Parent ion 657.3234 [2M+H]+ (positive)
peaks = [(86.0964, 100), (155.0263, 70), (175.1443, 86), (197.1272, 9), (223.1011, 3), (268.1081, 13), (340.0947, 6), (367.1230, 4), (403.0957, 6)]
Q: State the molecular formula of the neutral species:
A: C14H24N4O3S
Q: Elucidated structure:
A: Cc1nc(NC(=O)NC(CC(C)C)C(=O)NCCO)sc1C
Q: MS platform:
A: Bruker timsTOF Pro 2
Q: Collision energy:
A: 60 eV
Q: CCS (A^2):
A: 256.0
